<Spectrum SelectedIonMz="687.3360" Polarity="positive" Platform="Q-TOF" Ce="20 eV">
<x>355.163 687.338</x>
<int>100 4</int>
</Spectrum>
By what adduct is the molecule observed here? [2M+Na]+. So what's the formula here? C18H24N2O4. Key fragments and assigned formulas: 355.163 C18H24N2NaO4+.
